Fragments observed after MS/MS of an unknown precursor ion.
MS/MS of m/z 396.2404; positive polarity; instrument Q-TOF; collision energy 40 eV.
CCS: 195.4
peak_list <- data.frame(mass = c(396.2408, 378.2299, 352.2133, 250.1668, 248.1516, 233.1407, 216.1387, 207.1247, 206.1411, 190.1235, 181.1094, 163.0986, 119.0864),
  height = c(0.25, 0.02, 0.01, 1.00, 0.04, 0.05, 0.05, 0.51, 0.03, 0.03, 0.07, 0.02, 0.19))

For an [M+H]+ ion, the uncharged species has mass 396.2404 - 1.0073 = 395.2331 Da.
37 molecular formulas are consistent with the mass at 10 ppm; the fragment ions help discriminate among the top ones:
C19H30FN5O3 -0.4 ppm, 100%
C20H34N3O3P -1.7 ppm, 100%
C22H29N5O2 +2.5 ppm, 100%
C21H33NO6 +5.9 ppm, 100%
Peak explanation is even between C22H29N5O2 and C21H33NO6. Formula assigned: C22H29N5O2 (+2.5 ppm, RDBE 11).
Product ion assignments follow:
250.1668 C12H20N5O+, loss of C10H10O
233.1407 C12H17N4O+, loss of C10H13NO
207.1247 C10H15N4O+, loss of C12H15NO
181.1094 C8H13N4O+, loss of C14H17NO
119.0864 C9H11+, loss of C13H19N5O2
This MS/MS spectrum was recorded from CCc1cccc(CC(=O)N2CCN(c3cc(N4CCOCC4)ncn3)CC2)c1, which has the formula C22H29N5O2.
